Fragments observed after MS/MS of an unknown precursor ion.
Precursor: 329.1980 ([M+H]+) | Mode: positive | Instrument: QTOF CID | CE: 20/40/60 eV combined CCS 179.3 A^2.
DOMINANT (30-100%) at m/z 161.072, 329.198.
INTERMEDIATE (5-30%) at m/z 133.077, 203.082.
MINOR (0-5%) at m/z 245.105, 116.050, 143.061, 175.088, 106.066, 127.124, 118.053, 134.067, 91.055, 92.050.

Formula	C18H24N4O2
Smiles	CCC(C)(CC)c1noc(CCc2c(C)[nH]c(=O)c(C#N)c2C)n1
